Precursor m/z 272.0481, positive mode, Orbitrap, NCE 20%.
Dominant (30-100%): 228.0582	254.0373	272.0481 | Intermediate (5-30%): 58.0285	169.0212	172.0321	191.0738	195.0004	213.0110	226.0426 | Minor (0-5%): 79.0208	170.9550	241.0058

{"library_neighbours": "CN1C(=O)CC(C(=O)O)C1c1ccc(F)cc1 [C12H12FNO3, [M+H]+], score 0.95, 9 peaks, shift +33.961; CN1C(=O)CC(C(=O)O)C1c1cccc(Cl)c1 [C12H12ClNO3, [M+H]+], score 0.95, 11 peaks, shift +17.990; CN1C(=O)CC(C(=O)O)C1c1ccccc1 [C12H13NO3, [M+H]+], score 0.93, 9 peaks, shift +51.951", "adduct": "[M+H]+", "candidate_formulas": "C8H10ClN7S (+0.5 ppm), C12H11ClFNO3 (-1.2 ppm), C6H12ClFN5O2P (+2.6 ppm); 15 CHNOPSFCl formulas within 5 ppm", "formula": "C12H11ClFNO3", "neutral_losses": "H2O (water) to 254.0373, CO2 (carbon dioxide) to 228.0582, CH2O2 (formic acid (or H2O + CO)) to 226.0426", "name": "2-(4-chloro-3-fluorophenyl)-1-methyl-5-oxopyrrolidine-3-carboxylic acid", "smiles": "C(=O)(O)C1CC(=O)N(C)C1c1ccc(Cl)c(F)c1"}
